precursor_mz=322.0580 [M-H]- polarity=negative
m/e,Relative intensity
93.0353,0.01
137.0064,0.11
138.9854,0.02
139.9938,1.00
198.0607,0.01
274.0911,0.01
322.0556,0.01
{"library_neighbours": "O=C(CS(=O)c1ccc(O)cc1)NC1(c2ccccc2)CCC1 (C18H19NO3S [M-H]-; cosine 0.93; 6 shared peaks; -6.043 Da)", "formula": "C15H17NO3S2", "fragments": "139.9938 C6H4O2S-; 137.0064 C7H5OS-", "rdbe": "8", "smiles": "CCc1ccc(CNC(=O)CS(=O)c2ccc(O)cc2)s1", "instrument": "Bruker timsTOF Pro 2", "collision_energy": "20 eV", "ccs": "174.7"}
